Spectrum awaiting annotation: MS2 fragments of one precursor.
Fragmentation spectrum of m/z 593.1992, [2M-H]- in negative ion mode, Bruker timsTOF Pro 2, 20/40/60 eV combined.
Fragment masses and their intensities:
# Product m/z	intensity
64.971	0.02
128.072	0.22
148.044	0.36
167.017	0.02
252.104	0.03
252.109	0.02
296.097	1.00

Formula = C14H19NO4S
Smiles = O=C(O)C1CCCN(S(=O)(=O)CCc2ccccc2)C1
